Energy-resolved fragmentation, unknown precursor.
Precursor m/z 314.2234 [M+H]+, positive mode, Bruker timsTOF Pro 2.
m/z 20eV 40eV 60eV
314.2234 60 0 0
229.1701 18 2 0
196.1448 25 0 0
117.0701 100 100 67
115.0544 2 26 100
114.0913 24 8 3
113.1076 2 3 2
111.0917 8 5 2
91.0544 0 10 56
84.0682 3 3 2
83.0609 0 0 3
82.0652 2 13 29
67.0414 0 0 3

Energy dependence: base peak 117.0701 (C9H9+) at low CE -> 115.0544 (C9H7+) at high CE.
1. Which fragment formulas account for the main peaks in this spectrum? 229.1701 C15H21N2+; 196.1448 C10H18N3O+; 117.0701 C9H9+; 115.0544 C9H7+; 114.0913 C6H12NO+; 91.0544 C7H7+; 82.0652 C5H8N+
2. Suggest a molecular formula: C19H27N3O
3. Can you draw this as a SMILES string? CC(C(=O)NC1CC1)N1CCN(CC=Cc2ccccc2)CC1
